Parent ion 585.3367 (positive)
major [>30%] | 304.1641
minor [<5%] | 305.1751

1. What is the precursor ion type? [2M+Na]+
2. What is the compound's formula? C14H23N3O3
3. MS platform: Bruker timsTOF Pro 2
4. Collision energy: 20 eV
5. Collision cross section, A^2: 244.4
